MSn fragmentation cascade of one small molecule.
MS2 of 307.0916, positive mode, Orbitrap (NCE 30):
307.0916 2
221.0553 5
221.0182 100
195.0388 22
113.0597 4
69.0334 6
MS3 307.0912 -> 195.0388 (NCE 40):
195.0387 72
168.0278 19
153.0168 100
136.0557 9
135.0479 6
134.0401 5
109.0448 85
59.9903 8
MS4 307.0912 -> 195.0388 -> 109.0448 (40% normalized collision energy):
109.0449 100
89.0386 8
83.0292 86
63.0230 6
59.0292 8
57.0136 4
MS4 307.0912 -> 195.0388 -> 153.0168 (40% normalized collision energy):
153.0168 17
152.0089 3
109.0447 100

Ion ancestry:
C15H16FN2O2S+ -(C6H8O2)-> C9H8FN2S+ -(CH2N2)-> C8H6FS+
Adduct	[M+H]+
Formula	C15H15FN2O2S
Name	N-[5-(4-fluorophenyl)-1,3-thiazol-2-yl]-2-methyloxolane-3-carboxamide
Smiles	CC1OCCC1C(=O)Nc1ncc(-c2ccc(F)cc2)s1
